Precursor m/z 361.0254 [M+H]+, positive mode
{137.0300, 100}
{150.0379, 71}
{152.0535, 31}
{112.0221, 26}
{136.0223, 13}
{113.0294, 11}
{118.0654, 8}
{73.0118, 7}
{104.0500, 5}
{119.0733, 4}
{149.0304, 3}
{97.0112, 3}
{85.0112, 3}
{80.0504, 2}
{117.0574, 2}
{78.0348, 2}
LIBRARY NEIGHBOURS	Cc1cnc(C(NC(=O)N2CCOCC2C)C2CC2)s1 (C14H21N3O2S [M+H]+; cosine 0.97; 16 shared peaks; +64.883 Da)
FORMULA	C14H14ClFN2O2S2
PRECURSOR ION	C14H15ClFN2O2S2+
FRAGMENTS	112.0221 C5H6NS+
NAME	3-chloro-N-[cyclopropyl(5-methyl-1,3-thiazol-2-yl)methyl]-4-fluorobenzene-1-sulfonamide
SMILES	Cc1cnc(C(NS(=O)(=O)c2ccc(F)c(Cl)c2)C2CC2)s1
INSTRUMENT	Bruker timsTOF Pro 2
COLLISION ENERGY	60 eV
CCS	175.6
